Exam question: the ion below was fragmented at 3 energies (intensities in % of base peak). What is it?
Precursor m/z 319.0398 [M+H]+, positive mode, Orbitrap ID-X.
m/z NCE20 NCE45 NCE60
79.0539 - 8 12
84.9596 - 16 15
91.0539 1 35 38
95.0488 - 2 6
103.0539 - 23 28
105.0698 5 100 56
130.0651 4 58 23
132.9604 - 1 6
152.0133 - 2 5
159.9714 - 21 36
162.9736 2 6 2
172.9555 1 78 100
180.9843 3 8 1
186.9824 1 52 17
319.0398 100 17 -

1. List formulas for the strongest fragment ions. 186.9824 C7H5Cl2N2+; 105.0698 C8H9+; 103.0539 C8H7+; 91.0539 C7H7+; 79.0539 C6H7+
2. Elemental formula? C16H12Cl2N2O
3. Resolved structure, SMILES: Clc1ccc(-c2nnc(CCc3ccccc3)o2)c(Cl)c1
